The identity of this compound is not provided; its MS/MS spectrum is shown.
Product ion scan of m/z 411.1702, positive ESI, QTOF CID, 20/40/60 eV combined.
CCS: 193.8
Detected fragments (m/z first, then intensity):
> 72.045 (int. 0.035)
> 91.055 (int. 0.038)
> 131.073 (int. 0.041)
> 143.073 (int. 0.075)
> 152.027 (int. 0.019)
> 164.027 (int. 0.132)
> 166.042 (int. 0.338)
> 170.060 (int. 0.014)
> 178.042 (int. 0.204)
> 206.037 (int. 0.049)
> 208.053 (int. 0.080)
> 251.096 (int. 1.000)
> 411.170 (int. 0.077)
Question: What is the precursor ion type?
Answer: [M+H]+
Question: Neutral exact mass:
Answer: 410.1622
Question: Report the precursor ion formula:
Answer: C21H24ClN6O+
Question: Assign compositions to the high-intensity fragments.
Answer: 251.096 C13H16ClN2O+; 208.053 C11H11ClNO+; 178.042 C10H9ClN+; 166.042 C9H9ClN+; 164.027 C9H7ClN+
Question: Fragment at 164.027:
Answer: C9H7ClN+
Question: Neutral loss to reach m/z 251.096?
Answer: C8H8N4
Question: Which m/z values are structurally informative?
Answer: 91.055 = benzyl/tropylium
Question: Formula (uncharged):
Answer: C21H23ClN6O
Question: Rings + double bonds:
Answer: 13
Question: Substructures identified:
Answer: amide; aniline nitrogen; benzene ring; aryl chloride
Question: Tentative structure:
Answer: CN(C)C(=O)CC1CN(Cc2nnnn2Cc2ccccc2)c2ccc(Cl)cc21
Question: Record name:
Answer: 2-{1-[(1-benzyl-1H-1,2,3,4-tetrazol-5-yl)methyl]-5-chloro-2,3-dihydro-1H-indol-3-yl}-N,N-dimethylacetamide
